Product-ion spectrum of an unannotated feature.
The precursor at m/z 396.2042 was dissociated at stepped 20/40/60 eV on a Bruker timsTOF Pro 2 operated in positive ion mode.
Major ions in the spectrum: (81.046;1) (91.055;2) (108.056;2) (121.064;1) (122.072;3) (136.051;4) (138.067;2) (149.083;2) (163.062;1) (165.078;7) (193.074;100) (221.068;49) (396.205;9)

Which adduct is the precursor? [M+H]+
What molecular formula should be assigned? C21H25N5O3
Proposed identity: 2-(3,7-dimethyl-2,6-dioxo-2,3,6,7-tetrahydro-1H-purin-1-yl)-N-[(1-phenylcyclopentyl)methyl]acetamide
Best-matching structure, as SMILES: Cn1cnc2c1c(=O)n(CC(=O)NCC1(c3ccccc3)CCCC1)c(=O)n2C
